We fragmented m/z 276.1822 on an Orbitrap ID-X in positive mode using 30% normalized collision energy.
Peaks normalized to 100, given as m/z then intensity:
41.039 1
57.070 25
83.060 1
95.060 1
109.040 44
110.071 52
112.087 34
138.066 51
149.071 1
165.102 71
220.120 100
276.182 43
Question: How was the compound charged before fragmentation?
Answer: [M+H]+
Question: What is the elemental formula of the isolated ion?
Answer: C14H22N5O+
Question: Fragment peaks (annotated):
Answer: 220.120 C10H14N5O+; 165.102 C9H13N2O+; 138.066 C6H8N3O+; 110.071 C5H8N3+; 109.040 C5H5N2O+
Question: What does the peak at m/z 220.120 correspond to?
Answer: C10H14N5O+
Question: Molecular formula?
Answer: C14H21N5O
Question: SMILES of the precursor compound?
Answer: Cc1c(C(=O)N(C)c2cnn(C)c2)cnn1CC(C)C
